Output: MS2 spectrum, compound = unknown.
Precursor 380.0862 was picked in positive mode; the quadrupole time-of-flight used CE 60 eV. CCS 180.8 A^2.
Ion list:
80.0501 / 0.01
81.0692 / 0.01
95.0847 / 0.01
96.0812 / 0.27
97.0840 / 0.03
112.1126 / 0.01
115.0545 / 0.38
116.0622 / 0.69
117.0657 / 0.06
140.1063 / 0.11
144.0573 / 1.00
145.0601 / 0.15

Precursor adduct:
[M+H]+
Elemental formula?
C18H22BrNO3
Name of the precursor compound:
3-{1-[2-(4-bromophenyl)cyclopropanecarbonyl]piperidin-3-yl}propanoic acid
Proposed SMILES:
c1cc(Br)ccc1C1CC1C(=O)N1CCCC(CCC(=O)O)C1
